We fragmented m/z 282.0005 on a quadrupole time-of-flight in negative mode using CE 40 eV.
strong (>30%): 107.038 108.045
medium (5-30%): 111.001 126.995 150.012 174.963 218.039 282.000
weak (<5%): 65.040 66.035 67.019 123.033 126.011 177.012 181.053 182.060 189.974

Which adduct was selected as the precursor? [M-H]-
Molecular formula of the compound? C12H10ClNO3S
Formula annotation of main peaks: 174.963 C6H4ClO2S-; 111.001 C6H4Cl-; 108.045 C6H6NO-; 107.038 C6H5NO-
Top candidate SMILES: O=S(=O)(Nc1cccc(O)c1)c1ccc(Cl)cc1
